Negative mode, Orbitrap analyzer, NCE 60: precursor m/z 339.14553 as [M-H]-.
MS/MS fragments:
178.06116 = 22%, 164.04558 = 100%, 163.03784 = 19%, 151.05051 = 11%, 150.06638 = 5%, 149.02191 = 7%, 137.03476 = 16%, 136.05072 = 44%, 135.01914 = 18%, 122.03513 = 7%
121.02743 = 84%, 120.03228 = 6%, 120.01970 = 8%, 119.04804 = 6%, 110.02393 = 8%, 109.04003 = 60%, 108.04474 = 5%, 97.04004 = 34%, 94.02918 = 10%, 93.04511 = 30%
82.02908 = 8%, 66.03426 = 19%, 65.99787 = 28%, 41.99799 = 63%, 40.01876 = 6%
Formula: C18H20N4O3
Smiles: Cc1ccc(CCNC(=O)Cn2c(C)nc3onc(C)c3c2=O)cc1
Name: 2-{3,6-DIMETHYL-4-OXO-4H,5H-[1,2]OXAZOLO[5,4-D]PYRIMIDIN-5-YL}-N-[2-(4-METHYLPHENYL)ETHYL]ACETAMIDE
